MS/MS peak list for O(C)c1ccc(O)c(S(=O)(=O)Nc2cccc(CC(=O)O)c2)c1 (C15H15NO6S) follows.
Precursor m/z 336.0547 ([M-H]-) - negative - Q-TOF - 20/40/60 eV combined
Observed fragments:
S (>30%) | 292.066; 123.008; 277.042
M (5-30%) | 138.032; 108.022; 95.014
W (<5%) | 79.019; 170.975; 336.056; 187.007; 122.037; 107.014
Collision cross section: 173.3
